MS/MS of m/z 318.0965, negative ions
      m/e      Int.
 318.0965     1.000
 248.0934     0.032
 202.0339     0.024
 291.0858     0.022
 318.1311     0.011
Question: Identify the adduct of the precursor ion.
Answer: [M-H]-
Question: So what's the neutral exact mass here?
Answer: 319.1045
Question: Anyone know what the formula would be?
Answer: C15H12F3N5
Question: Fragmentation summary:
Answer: 248.0934 C14H10N5-
Question: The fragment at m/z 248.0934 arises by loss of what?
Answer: CHF3
Question: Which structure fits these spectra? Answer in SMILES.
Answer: FC(F)(F)c1cc(NCC2Cc3ccccc32)n2ncnc2n1
Question: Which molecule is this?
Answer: N-({bicyclo[4.2.0]octa-1,3,5-trien-7-yl}methyl)-5-(trifluoromethyl)-[1,2,4]triazolo[1,5-a]pyrimidin-7-amine
Question: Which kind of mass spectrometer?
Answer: Orbitrap ID-X
Question: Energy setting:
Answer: 20% (normalized)
